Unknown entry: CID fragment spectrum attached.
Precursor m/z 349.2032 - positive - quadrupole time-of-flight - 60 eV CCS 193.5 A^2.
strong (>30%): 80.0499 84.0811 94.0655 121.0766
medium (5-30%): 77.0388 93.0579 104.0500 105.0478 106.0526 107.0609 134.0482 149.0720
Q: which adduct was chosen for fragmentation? [M+H]+
What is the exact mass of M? 348.1950
PRECURSOR_FORMULA: C21H25N4O+
Which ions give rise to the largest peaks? 121.0766 C7H9N2+; 107.0609 C6H7N2+; 94.0655 C6H8N+; 84.0811 C5H10N+; 80.0499 C5H6N+
Fragment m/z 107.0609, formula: C6H7N2+
Seeing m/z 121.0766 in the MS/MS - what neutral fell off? C14H16N2O
Peaks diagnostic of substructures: 84.0811 = tetrahydropyridinium (piperidine type); 77.0388 = phenyl
Identify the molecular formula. C21H24N4O
Rings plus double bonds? 12
Please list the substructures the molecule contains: amide, nitrile, benzene ring, piperidine, pyrazole
Which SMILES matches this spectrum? Cn1cc(C2CC2C(=O)N2CCCCC2C(C#N)c2ccccc2)cn1
Library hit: 2-{1-[2-(1-methyl-1H-pyrazol-4-yl)cyclopropanecarbonyl]piperidin-2-yl}-2-phenylacetonitrile
